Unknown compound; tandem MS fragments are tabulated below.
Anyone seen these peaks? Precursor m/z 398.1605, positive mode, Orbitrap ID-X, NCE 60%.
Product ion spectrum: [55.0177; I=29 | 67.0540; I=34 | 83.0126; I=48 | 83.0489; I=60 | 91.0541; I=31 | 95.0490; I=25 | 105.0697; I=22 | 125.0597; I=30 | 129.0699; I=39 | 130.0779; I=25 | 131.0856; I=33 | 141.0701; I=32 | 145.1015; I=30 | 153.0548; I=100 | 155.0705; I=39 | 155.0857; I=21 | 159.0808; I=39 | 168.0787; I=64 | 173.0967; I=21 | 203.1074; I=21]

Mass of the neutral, [M+H]+ basis: 398.1605 - 1.0073 = 397.1532 Da
My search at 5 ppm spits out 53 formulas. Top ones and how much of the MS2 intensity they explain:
C15H23N7O4S 0.0 ppm, 100%
C19H24FNO7 -1.2 ppm, 100%
C22H23NO6 +1.7 ppm, 100%
C20H25F2NO3S +2.3 ppm, 100%
C17H24ClN5O4 +3.9 ppm, 100%
Result: C22H23NO6 (+1.7 ppm, RDBE 12). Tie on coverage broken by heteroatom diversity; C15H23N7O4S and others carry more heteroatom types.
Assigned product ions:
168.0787 C9H12O3+, loss of C13H12NO3
159.0808 C11H11O+, loss of C11H13NO5
155.0705 C8H11O3+, loss of C14H13NO3
153.0548 C8H9O3+, loss of C14H15NO3
141.0701 C11H9+, loss of C11H15NO6
83.0489 C5H7O+, loss of C17H17NO5
67.0540 C5H7+, loss of C17H17NO6
Anyone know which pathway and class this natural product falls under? Polyketides / Cyclic polyketides / 4-pyrone derivatives
Give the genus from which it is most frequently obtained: Streptomyces
Best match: Aureothin (C22H23NO6), SMILES COc1oc(C2CC(=CC(C)=Cc3ccc([N+](=O)[O-])cc3)CO2)c(C)c(=O)c1C
